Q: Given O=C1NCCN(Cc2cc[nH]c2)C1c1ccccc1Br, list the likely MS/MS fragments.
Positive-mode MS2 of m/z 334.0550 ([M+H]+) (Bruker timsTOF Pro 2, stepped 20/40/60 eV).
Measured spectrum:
>30%:
80.050, 255.013
5-30%:
183.975, 227.017
